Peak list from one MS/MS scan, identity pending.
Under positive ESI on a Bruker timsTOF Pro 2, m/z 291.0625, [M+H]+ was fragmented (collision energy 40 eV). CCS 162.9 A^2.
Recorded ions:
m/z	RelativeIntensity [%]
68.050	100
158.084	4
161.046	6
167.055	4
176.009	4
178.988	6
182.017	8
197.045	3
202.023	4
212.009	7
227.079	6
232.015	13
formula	C11H10ClF3N4
smiles	Cn1cc(CNc2ccc(Cl)c(C(F)(F)F)c2)nn1
